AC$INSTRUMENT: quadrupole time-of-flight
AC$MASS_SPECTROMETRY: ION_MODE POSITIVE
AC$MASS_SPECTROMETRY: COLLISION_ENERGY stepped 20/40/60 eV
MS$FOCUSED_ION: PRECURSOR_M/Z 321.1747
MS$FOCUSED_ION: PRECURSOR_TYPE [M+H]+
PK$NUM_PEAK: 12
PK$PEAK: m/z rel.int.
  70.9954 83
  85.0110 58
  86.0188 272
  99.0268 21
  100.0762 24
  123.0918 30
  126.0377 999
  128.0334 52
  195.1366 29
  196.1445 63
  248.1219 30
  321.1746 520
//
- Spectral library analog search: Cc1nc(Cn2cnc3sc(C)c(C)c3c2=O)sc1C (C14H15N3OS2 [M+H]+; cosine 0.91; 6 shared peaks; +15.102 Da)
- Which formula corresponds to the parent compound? C16H24N4OS
- Diagnostic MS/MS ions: 100.0762 = methylene-morpholinium
- Deduced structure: n1c(Cn2nc(C)c(C3COCCN3C)c2C)sc(C)c1C
- Structure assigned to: 3-{1-[(4,5-dimethyl-1,3-thiazol-2-yl)methyl]-3,5-dimethyl-1H-pyrazol-4-yl}-4-methylmorpholine
